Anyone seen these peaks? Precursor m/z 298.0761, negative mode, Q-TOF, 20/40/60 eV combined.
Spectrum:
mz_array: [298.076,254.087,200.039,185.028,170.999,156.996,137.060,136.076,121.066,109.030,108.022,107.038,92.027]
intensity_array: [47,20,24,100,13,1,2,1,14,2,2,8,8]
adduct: [M-H]-
neutral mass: 299.0827
precursor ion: C13H16NO5S-
fragments: 254.087 C12H16NO3S-, 200.039 C8H10NO3S-, 185.028 C8H9O3S-, 170.999 C6H5NO3S-, 121.066 C8H9O-
neutral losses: CO2 (carbon dioxide) to 254.087
formula: C13H17NO5S
rdbe: 6
groups: carboxylic acid, sulfonamide, benzene ring
smiles: C1C(NS(=O)(=O)c2cccc(OCC)c2)CC1C(=O)O
